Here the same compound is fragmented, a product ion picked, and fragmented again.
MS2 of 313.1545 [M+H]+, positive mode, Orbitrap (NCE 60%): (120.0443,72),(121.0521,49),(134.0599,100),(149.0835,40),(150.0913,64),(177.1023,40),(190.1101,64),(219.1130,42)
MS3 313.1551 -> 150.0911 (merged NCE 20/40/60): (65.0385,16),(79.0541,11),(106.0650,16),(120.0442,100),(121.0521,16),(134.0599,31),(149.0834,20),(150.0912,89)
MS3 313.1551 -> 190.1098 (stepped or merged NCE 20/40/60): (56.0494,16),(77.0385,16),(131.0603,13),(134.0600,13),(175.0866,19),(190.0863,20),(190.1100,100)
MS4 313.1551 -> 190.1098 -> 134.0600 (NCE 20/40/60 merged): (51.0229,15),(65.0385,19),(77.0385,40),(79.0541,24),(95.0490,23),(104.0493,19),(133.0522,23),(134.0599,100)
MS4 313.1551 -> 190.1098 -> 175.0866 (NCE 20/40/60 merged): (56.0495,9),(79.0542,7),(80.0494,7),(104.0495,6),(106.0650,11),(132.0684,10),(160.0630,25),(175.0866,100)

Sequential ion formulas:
C18H21N2O3+ -(C9H9NO2)-> C9H12NO+
C18H21N2O3+ -(C7H7O2)-> C11H14N2O+ -(C3H6N)-> C8H8NO+
C18H21N2O3+ -(C7H7O2)-> C11H14N2O+ -(CH3)-> C10H11N2O+
formula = C18H20N2O3
smiles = c1ccc(OC)c(N2CCN(C(=O)Oc3ccccc3)CC2)c1
name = phenyl 4-(2-methoxyphenyl)piperazine-1-carboxylate
